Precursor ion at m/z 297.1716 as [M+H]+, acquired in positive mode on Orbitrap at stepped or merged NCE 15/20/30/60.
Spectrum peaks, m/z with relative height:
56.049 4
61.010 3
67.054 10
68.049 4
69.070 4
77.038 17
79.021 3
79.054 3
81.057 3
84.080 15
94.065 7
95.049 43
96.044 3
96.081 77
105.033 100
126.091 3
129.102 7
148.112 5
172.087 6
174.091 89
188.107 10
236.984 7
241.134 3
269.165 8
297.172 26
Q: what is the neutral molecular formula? C17H20N4O. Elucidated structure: O=C(c1ccccc1)N1CCC(Cn2cc(C3CC3)nn2)C1.
